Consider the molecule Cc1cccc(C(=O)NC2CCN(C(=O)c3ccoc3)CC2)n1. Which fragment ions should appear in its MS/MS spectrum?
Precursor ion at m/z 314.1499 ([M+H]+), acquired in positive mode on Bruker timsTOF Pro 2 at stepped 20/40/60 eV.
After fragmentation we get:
84.081  5,
92.050  9,
95.013  100,
109.076  2,
120.045  2,
124.040  3,
137.071  2,
178.087  34,
314.150  57
